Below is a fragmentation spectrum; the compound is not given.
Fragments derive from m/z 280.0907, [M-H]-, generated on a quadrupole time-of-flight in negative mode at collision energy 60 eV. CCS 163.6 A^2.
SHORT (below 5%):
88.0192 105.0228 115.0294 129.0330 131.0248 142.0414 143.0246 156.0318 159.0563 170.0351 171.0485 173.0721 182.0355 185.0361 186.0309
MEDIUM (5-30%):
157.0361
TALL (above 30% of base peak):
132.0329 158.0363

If [M-H]- is correct, the neutral compound is 280.0907 + 1.0073 = 281.0980 Da.
Formula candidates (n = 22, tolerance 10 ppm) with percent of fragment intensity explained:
C13H13F2N3O2 +1.4 ppm, 99%
C8H14ClF2N7 +4.4 ppm, 95%
C11H18F2NO3P -4.5 ppm, 93%
C13H16FN3OS -6.5 ppm, 96%
Since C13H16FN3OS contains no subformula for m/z 186.0309, and C13H13F2N3O2 yields C9H4N3O2-, the latter is preferred.
Fragment-based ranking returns C13H13F2N3O2; error = +1.4 ppm, RDBE = 8.
How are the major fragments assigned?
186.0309 C9H4N3O2-, loss of C4H8F2
158.0363 C8H4N3O-, loss of C5H8F2O
132.0329 C7H4N2O-, loss of C6H8F2NO
131.0248 C7H3N2O-, loss of C6H9F2NO
115.0294 C7H3N2-, loss of C6H9F2NO2
Confirmed: O=C(c1ccc2[nH]c(=O)[nH]c2c1)N(CC(F)F)C1CC1 (C13H13F2N3O2).
